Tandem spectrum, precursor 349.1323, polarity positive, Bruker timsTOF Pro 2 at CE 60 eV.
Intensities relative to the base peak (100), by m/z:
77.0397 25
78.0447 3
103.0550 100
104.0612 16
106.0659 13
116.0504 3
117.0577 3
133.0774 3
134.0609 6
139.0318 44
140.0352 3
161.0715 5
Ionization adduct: [M+H]+
Determine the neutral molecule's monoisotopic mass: 348.1241
Precursor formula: C18H22ClN2O3+
What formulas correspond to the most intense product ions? 161.0715 C9H9N2O+, 139.0318 C8H8Cl+, 134.0609 C8H8NO+, 117.0577 C8H7N+, 116.0504 C8H6N+, 106.0659 C7H8N+, 103.0550 C8H7+, 77.0397 C6H5+
Determine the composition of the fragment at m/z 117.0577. C8H7N+
Neutral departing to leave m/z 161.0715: C9H13ClO2
Diagnostic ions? 77.0397 = phenyl
Elemental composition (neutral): C18H21ClN2O3
Unsaturation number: 9
Functional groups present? ester; methoxy; tertiary amine; benzene ring; piperidine; aryl chloride
Putative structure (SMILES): COC(=O)c1ncoc1C1CCN(C(C)c2ccc(Cl)cc2)CC1
